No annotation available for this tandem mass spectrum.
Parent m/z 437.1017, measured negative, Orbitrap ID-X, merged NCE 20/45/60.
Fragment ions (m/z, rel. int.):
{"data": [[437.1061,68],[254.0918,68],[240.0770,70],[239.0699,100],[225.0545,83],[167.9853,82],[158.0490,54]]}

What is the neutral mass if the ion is [M-H]-? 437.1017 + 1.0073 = 438.1090 Da.
Mass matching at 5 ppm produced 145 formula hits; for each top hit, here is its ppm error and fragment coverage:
C12H17ClF2N10O4 -0.2 ppm, 100%
C19H23Cl2F3N2O2 +0.2 ppm, 100%
C21H19N4O5P -0.8 ppm, 100%
C17H20Cl2N8O2 +0.8 ppm, 100%
C22H19ClN4O4 -1.2 ppm, 100%
Fragments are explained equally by C22H19ClN4O4 and C21H19N4O5P; identified formula C22H19ClN4O4 (-1.2 ppm, RDBE 15).
Going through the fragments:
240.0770 C13H10N3O2-, loss of C9H8ClNO2
167.9853 C7H3ClNO2-, loss of C15H15N3O2
Which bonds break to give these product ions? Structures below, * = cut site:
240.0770 *n1ccn2nc(-c3ccc(OC)cc3)cc2c1=O
167.9853 *Oc1ccc(Cl)cc1NC(*)=O
The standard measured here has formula C22H19ClN4O4 and structure COc1ccc(-c2cc3c(=O)n(CC(=O)Nc4cc(Cl)ccc4OC)ccn3n2)cc1.
